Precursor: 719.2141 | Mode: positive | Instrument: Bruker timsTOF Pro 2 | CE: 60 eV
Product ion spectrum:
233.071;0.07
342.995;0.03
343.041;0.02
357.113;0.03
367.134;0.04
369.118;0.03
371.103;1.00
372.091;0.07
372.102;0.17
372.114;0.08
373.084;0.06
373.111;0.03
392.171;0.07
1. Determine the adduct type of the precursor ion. [2M+Na]+
2. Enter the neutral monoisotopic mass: 348.1119
3. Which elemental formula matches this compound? C15H19F3N2O2S
